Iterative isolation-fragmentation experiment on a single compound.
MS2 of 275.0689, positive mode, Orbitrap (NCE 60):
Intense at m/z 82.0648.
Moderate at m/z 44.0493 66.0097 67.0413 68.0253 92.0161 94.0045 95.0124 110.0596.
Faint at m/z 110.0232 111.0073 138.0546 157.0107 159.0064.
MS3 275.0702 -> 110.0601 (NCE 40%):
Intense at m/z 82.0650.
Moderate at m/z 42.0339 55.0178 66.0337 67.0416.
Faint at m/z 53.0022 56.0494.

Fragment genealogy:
C10H15N2O5S+ -(C4H7NO4S)-> C6H8NO+
adduct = [M+H]+
formula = C10H14N2O5S
smiles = CN(C)S(=O)(=O)c1ccc(C(=O)N2CC(O)C2)o1
